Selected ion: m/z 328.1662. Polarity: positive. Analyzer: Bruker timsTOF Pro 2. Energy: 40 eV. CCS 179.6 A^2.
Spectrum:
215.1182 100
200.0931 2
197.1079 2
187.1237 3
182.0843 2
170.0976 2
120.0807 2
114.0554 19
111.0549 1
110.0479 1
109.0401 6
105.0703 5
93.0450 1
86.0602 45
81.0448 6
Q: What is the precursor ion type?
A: [M+H]+
Q: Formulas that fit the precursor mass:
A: C18H21N3O3 (+1.9 ppm), C16H26NO4P (-3.1 ppm), C13H21F4N3O2 (+5.9 ppm), C18H24ClF2N (+7.3 ppm); 36 CHNOPSFCl formulas within 10 ppm
Q: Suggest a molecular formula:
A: C18H21N3O3
Q: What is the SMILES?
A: CC(=O)N(C)CC(=O)Nc1cccnc1Oc1cccc(C)c1C
